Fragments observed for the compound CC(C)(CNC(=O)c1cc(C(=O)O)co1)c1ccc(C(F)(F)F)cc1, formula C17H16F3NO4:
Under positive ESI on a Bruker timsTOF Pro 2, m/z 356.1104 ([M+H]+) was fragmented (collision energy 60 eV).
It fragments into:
92.9980 22
95.0138 5
109.0455 50
119.0302 5
120.9928 13
133.0456 12
139.0032 54 C6H3O4+
139.0364 4
153.0515 6 C9H7F2+
159.0423 100
